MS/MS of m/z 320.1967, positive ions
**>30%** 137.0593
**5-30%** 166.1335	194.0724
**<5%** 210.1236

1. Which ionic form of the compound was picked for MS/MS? [M+H]+
2. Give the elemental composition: C17H25N3O3
3. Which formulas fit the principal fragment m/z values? 210.1236 C10H16N3O2+; 166.1335 C9H16N3+; 137.0593 C8H9O2+
4. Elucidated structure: CCCc1occc1C(=O)N1CCC(N2CCCNC2=O)CC1
5. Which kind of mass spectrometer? Orbitrap ID-X
6. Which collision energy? 30% (normalized)
